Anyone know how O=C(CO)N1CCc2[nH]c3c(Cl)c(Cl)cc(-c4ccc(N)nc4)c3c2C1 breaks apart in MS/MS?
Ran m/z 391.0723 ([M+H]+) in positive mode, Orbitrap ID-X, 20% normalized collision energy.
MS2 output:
High (>30%) | 316.0410 [C16H12Cl2N3+] 391.0731 [C18H17Cl2N4O2+]
Mid (5-30%) | 91.0542 280.0648 281.0724
